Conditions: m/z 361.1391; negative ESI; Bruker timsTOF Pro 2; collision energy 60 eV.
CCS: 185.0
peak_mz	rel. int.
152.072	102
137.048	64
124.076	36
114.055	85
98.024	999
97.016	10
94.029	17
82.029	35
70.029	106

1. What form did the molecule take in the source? [M-H]-
2. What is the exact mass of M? 362.1478
3. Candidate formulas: C20H27O2PS (-1.5 ppm), C18H22N2O6 (-3.9 ppm), C12H28FN2O5PS (+6.4 ppm); 89 CHNOPSFCl formulas within 10 ppm
4. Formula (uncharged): C18H22N2O6
5. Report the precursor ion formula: C18H21N2O6-
6. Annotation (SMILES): COc1cc(OC)cc(N2CC(C(=O)N3CCC(C(=O)O)C3)CC2=O)c1
